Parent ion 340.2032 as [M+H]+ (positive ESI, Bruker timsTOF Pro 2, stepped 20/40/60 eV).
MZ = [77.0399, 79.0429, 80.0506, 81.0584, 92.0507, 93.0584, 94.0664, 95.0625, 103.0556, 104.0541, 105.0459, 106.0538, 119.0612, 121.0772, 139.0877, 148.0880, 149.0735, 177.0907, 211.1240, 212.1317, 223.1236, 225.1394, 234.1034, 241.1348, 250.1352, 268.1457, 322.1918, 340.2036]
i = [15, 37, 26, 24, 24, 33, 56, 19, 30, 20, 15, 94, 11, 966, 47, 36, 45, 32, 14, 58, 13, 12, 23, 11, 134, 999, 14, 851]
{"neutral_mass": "339.1947", "precursor_ion": "C20H26N3O2+", "fragments": "268.1457 C16H18N3O+, 250.1352 C16H16N3+, 121.0772 C7H9N2+", "formula": "C20H25N3O2", "rdbe": "10", "groups": "amide; aniline nitrogen; benzene ring; pyridine; morpholine", "smiles": "CN(C)c1ccnc(C(=O)N2CC(c3ccccc3)OCC2(C)C)c1", "name": "2-(5,5-dimethyl-2-phenylmorpholine-4-carbonyl)-N,N-dimethylpyridin-4-amine"}
